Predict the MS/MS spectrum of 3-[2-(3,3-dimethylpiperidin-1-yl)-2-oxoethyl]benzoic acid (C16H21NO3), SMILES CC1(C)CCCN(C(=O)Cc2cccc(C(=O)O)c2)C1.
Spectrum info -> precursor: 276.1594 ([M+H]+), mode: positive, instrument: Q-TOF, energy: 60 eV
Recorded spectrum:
- >30%: 91.055 [C7H7+] / 107.049 [C7H7O+] / 135.045 [C8H7O2+]
- 5-30%: 77.040 [C6H5+] / 79.056 [C6H7+] / 84.082 [C5H10N+] / 89.040 [C7H5+] / 90.047 [C7H6+] / 98.095 [C6H12N+] / 112.113 [C7H14N+] / 116.051 [C8H6N+] / 117.034 [C8H5O+] / 119.051 [C8H7O+] / 145.028 [C9H5O2+] / 172.111 [C12H14N+]
- <5%: 97.103 [C7H13+] / 156.082 [C11H10N+] / 173.119 / 202.159 [C14H20N+]
